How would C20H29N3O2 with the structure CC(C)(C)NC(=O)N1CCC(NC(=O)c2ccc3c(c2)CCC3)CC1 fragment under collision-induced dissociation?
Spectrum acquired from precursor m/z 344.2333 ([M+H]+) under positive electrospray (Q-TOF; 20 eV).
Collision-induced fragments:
mzs <- c(84.0814, 145.0653, 245.1658, 271.1452, 288.1712, 344.2338)
intensities <- c(25, 809, 1000, 320, 412, 155)
label <- c("C5H10N+", "C10H9O+", "C15H21N2O+", "C16H19N2O2+", "C16H22N3O2+", "C20H30N3O2+")
Ion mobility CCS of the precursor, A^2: 190.9
